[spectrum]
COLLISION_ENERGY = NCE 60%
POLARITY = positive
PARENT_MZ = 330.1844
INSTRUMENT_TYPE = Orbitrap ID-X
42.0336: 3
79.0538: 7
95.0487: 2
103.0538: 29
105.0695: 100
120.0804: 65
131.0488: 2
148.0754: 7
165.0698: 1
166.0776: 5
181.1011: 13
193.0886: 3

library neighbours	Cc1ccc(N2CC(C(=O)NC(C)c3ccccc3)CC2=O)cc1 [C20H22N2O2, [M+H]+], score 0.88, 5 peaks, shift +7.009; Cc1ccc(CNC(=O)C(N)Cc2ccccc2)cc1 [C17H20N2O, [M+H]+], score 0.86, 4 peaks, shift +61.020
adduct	[M+H]+
neutral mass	329.1780
formula	C23H23NO
fragments	181.1011 C14H13+, 166.0776 C13H10+, 148.0754 C9H10NO+, 120.0804 C8H10N+, 105.0695 C8H9+, 103.0538 C8H7+, 79.0538 C6H7+
smiles	c1cccc(C(C)NC(=O)C(C)(c2ccccc2)c2ccccc2)c1
